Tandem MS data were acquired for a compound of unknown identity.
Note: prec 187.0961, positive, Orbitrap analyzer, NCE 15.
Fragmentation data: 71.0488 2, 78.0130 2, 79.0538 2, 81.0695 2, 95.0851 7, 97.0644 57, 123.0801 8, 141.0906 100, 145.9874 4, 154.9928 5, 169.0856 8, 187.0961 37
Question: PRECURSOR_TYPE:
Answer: [M+H]+
Question: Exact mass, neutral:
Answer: 186.0892
Question: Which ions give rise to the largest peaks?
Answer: 141.0906 C8H13O2+; 123.0801 C8H11O+; 97.0644 C6H9O+
Question: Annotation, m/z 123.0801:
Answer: C8H11O+
Question: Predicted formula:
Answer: C9H14O4
Question: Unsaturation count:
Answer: 3
Question: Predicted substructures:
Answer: carboxylic acid
Question: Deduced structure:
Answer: O=C(O)C1CCC(C2CCCO2)O1
